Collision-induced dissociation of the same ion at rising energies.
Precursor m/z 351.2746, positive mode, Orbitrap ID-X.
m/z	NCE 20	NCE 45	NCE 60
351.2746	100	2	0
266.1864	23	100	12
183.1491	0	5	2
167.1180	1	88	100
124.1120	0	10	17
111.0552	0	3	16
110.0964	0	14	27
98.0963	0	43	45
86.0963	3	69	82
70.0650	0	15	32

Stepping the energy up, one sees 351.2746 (C19H35N4O2+) lose its lead to 167.1180 (C9H15N2O+).
1. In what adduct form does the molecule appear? [M+H]+
2. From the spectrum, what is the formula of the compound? C19H34N4O2
3. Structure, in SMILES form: C(C)(C)(CNC(=O)C(=O)N1CCC2CCC(C1)N2C)N1CCCCC1
